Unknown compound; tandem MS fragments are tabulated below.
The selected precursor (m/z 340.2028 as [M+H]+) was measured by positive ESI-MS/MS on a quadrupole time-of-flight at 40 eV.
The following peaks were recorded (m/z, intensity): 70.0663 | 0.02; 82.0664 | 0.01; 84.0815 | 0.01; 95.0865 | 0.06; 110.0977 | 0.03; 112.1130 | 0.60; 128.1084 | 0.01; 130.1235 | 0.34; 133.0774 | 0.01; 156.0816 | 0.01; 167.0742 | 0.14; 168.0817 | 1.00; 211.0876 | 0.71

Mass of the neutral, [M+H]+ basis: 340.2028 - 1.0073 = 339.1955 Da
29 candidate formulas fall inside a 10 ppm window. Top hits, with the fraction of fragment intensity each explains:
C11H27FN7O2P +2.2 ppm, 70%
C20H25N3O2 +2.5 ppm, 100%
C10H23F2N9O2 +3.7 ppm, 95%
The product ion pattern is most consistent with C20H25N3O2 (mass error +2.5 ppm, RDBE 10).
Can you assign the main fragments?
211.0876 C13H11N2O+, loss of C7H15NO
168.0817 C12H10N+, loss of C8H16N2O2
167.0742 C12H9N+, loss of C8H17N2O2
130.1235 C7H16NO+, loss of C13H10N2O
112.1130 C7H14N+, loss of C13H12N2O2
Substructure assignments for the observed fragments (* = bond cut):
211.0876 *C(=O)NCc1cccc(-c2ccccn2)c1
168.0817 *Cc1cccc(-c2ccccn2)c1
167.0742 *Cc1cccc(-c2ccccn2)c1
130.1235 *N1CC(C)OC(C)(C)C1
Structure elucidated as N1(C(=O)NCc2cccc(-c3ccccn3)c2)CC(C)OC(C)(C)C1; its formula is C20H25N3O2.
